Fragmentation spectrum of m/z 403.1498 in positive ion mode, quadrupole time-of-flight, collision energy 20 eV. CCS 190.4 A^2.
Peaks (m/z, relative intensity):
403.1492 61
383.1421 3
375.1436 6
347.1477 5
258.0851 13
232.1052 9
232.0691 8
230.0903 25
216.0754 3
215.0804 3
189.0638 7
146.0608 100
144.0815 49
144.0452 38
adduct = [M+H]+
formula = C19H17F3N6O
rdbe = 13
smiles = O=C(c1cn(-c2ccccc2)nn1)N1CCN(c2ccc(C(F)(F)F)cn2)CC1
